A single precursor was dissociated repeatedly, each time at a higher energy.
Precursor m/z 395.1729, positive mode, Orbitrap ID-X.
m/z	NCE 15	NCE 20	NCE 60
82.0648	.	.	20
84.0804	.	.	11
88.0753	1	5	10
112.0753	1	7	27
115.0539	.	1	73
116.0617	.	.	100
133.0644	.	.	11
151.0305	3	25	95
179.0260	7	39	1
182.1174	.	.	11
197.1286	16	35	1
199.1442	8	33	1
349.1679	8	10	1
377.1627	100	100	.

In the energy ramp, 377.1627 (C20H26ClN2O3+) starts as the base peak and 116.0617 (C9H8+) ends as it.
Adduct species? [M+H]+
For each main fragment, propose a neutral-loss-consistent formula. 377.1627 C20H26ClN2O3+; 199.1442 C10H19N2O2+; 197.1286 C10H17N2O2+; 182.1174 C10H16NO2+; 179.0260 C10H8ClO+; 151.0305 C9H8Cl+; 133.0644 C9H9O+; 116.0617 C9H8+
Which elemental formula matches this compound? C20H27ClN2O4
SMILES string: C(O)(CC)(C(=O)N1CCC(C(=O)N2CCOCC2)CC1)c1cccc(Cl)c1
